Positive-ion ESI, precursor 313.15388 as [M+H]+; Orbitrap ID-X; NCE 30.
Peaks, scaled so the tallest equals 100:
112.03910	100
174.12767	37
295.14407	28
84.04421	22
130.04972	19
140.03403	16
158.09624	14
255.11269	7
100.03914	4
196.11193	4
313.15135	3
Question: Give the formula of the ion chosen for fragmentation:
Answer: C18H21N2O3+
Question: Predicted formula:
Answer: C18H20N2O3
Question: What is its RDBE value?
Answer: 10
Question: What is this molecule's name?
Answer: 1-[2-oxo-2-(2,2,4-trimethyl-1(2H)-quinolinyl)ethyl]-2,5-pyrrolidinedione
Question: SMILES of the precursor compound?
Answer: CC1=CC(C)(C)N(C(=O)CN2C(=O)CCC2=O)c2ccccc21
